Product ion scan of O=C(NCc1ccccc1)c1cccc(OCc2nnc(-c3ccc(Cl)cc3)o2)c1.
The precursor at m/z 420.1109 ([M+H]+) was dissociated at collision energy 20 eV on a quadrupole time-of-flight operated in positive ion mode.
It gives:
Mz = np.array([91.055,284.071,313.037,403.082,420.112])
int = np.array([100,2,42,5,78])
